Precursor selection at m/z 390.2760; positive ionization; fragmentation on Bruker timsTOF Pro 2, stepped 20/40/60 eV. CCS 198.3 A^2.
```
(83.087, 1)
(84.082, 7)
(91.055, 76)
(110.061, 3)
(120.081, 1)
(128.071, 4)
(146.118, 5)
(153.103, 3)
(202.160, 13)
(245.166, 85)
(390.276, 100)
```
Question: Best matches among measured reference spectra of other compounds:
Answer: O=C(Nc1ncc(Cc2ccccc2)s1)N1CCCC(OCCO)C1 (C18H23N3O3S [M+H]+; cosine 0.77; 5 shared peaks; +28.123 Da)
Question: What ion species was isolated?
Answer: [M+H]+
Question: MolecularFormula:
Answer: C22H35N3O3
Question: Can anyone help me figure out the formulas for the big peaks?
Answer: 245.166 C15H21N2O+, 202.160 C14H20N+, 91.055 C7H7+
Question: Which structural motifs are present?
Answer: alcohol, tertiary amine, urea, benzene ring, piperidine
Question: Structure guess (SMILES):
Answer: c1ccccc1CN1CC(C)C(NC(=O)N2CCC(OCCO)CC2)C(C)C1
